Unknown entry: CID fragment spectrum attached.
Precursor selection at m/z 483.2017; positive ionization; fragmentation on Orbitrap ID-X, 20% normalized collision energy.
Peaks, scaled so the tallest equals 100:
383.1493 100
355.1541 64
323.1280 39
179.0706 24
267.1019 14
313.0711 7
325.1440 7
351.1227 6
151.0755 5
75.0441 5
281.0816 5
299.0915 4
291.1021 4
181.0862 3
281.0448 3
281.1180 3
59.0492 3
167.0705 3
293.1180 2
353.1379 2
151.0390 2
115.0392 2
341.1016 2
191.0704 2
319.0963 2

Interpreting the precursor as [M+H]+ gives M = 483.2017 - 1.0073, i.e. 482.1944 Da.
5 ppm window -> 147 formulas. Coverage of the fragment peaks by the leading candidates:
C22H27N8O3P +0.1 ppm, 95%
C18H32FN4O8P +0.5 ppm, 96%
C27H30O8 +0.7 ppm, 100%
Best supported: C27H30O8, mass error +0.7 ppm, RDBE 13.
What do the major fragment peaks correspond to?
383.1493 C22H23O6+, loss of C5H8O2
355.1541 C21H23O5+, loss of C6H8O3
323.1280 C20H19O4+, loss of C7H12O4
267.1019 C17H15O3+, loss of C10H16O5
179.0706 C10H11O3+, loss of C17H20O5
Substructure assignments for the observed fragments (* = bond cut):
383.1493 *C1c2cc3c(c4c2C2(CO4)C(=O)C(OC)=C(OC)C=C2CC(C)C1C)OCO3
Metabolite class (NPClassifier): Shikimates and Phenylpropanoids > Lignans
Structure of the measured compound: Heteroclitin D, C27H30O8, CC=C(C)C(=O)OC1c2cc3c(c4c2C2(CO4)C(=O)C(OC)=C(OC)C=C2CC(C)C1C)OCO3.
